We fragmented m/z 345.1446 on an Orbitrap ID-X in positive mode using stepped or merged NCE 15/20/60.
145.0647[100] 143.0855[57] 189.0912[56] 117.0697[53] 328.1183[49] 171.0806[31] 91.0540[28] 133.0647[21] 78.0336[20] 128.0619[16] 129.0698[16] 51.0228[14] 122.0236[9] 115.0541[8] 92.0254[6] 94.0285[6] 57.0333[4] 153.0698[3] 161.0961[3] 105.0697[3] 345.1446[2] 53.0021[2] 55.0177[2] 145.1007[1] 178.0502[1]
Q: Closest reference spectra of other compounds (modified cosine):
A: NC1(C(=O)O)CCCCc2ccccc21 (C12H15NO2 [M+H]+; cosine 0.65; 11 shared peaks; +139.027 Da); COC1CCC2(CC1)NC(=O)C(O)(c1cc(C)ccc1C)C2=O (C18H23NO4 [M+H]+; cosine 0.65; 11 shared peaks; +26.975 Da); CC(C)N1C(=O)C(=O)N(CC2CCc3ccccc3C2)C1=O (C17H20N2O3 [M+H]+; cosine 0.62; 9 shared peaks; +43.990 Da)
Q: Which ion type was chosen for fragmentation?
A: [M+NH4]+
Q: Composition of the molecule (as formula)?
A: C18H17NO5
Q: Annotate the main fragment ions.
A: 189.0912 C12H13O2+; 145.0647 C10H9O+; 143.0855 C11H11+
Q: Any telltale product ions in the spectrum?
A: 91.0540 = benzyl/tropylium
Q: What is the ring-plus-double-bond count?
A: 11
Q: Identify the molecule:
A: 3BDO
Q: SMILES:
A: c1ccccc1CC1CC(COc2ccccc2[N+](=O)[O-])OC1=O
